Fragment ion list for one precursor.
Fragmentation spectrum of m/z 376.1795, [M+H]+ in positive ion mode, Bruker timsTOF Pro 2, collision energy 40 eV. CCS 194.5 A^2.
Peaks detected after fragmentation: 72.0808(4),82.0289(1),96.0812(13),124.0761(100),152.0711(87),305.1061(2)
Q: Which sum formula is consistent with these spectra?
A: C20H26ClN3O2
Q: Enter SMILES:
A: Cc1nc(C(C)C)oc1C(=O)NCC(c1ccccc1Cl)N1CCCC1
